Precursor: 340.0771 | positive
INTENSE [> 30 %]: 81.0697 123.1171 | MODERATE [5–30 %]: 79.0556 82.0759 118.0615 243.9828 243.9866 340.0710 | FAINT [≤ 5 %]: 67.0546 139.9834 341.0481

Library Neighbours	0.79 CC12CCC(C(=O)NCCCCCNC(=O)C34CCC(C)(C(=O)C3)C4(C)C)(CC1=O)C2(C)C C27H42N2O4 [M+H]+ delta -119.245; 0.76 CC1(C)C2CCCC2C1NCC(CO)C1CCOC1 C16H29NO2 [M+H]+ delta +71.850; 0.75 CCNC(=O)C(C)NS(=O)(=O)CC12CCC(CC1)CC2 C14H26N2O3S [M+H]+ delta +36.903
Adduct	[M+H-CH3OH]+
Neutral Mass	371.0958
Formula	C17H22ClNO4S
Precursor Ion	C16H19ClNO3S+
Fragments	243.9828 C9H7ClNO3S+, 123.1171 C9H15+, 82.0759 C6H10+, 81.0697 C6H9+, 79.0556 C6H7+
Rdbe	7
Smiles	COC(=O)c1ccc(Cl)cc1S(=O)(=O)N1C(C)CC2CCCCC21
Instrument	Bruker timsTOF Pro 2
Collision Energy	20/40/60 eV combined
Ccs	170.9
